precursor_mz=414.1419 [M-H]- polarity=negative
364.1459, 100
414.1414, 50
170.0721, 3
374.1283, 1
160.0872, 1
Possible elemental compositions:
C17H23F2N5O3S (+0.5 ppm), C16H28Cl2F5NO (+5.7 ppm), C14H25Cl2F2N7O (+6.3 ppm), C19H30ClN3OS2 (-6.5 ppm); 146 CHNOPSFCl formulas within 10 ppm
What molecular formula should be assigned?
C17H23F2N5O3S
Assign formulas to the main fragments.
364.1459 C16H22N5O3S-
Assigned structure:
CC(NC(=O)CN1CCN(S(C)(=O)=O)CC1)c1nc2ccccc2n1C(F)F
Which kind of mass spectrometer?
Bruker timsTOF Pro 2
Which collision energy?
20 eV
CCS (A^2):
201.8
